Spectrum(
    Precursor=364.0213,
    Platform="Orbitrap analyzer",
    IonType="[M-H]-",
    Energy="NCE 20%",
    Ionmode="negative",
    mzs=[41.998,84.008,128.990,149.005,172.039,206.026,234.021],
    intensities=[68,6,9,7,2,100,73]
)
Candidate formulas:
C17H13ClFNO3S (-0.8 ppm), C10H12F5N3O2S2 (-1.5 ppm), C10H13ClN5O6P (-1.7 ppm), C12H13ClF5NO2S (+2.8 ppm), C12H8ClF4N5O2 (-4.6 ppm); 71 CHNOPSFCl formulas within 5 ppm
Candidate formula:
C17H13ClFNO3S
Signature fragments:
41.998 = cyanate
Proposed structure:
O=C(NCC(O)c1ccc(-c2ccsc2)o1)c1c(F)cccc1Cl
